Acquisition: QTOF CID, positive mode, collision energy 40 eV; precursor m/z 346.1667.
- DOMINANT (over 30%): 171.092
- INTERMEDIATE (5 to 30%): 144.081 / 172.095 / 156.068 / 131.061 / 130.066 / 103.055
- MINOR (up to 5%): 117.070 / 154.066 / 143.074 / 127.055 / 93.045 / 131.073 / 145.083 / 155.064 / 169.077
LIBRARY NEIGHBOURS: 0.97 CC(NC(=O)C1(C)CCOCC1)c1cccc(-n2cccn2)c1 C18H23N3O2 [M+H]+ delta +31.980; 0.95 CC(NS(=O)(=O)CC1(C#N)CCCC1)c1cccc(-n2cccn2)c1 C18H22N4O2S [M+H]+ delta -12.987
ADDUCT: [M+H]+
CANDIDATE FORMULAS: C20H19N5O (+1.3 ppm), C10H28N5O4PS (-1.6 ppm), C16H25ClFN3O2 (-7.3 ppm), C14H24ClN5O3 (+7.7 ppm); 47 CHNOPSFCl formulas within 10 ppm
FORMULA: C20H19N5O
FRAGMENTS: 171.092 C11H11N2+, 156.068 C10H8N2+, 144.081 C10H10N+, 131.061 C8H7N2+, 130.066 C9H8N+
SMILES: N(CC(=O)NC(C)c1cccc(-n2cccn2)c1)c1ccc(C#N)cc1
